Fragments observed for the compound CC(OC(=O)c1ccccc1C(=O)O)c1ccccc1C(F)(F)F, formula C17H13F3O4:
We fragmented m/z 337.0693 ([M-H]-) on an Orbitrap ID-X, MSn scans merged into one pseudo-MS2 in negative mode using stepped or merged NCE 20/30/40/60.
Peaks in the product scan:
[41.003,34] [43.018,24] [49.008,8] [68.996,67] [73.008,8] [75.024,48] [99.024,37] [103.019,8] [119.014,6] [119.050,94] [145.027,100] [147.009,9] [147.025,18] [147.045,8] [337.068,21]
